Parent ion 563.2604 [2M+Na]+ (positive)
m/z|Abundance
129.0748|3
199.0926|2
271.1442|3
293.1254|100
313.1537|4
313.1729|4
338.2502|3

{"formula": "C16H18N2O2", "fragments": "293.1254 C16H18N2NaO2+", "instrument": "Bruker timsTOF Pro 2", "collision_energy": "20/40/60 eV combined", "ccs": "238.8"}
